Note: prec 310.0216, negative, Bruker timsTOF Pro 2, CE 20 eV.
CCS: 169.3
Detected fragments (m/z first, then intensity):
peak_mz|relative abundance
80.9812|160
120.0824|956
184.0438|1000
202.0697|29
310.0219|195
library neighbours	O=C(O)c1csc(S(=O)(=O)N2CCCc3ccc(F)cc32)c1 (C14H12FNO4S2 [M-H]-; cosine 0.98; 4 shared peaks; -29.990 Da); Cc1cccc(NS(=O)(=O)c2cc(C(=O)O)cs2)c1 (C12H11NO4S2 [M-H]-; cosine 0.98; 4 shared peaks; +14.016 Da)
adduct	[M-H]-
formula	C13H13NO4S2
fragments	184.0438 C8H10NO2S-; 120.0824 C8H10N-; 80.9812 C4HS-
smiles	Cc1ccc(NS(=O)(=O)c2cc(C(=O)O)cs2)cc1C
name	5-[(3,4-dimethylphenyl)sulfamoyl]thiophene-3-carboxylic acid
